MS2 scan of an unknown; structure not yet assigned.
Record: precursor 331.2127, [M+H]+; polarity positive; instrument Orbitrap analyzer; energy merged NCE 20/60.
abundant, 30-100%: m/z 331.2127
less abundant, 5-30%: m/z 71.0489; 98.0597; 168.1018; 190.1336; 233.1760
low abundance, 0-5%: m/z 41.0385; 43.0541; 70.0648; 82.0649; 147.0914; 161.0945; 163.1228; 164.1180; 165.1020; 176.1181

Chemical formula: C18H26N4O2
So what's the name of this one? 2-cyclopropyl-4,5-dimethyl-6-[4-(oxolane-2-carbonyl)piperazin-1-yl]pyrimidine
Any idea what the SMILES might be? C1CN(C(=O)C2CCCO2)CCN1c1nc(C2CC2)nc(C)c1C
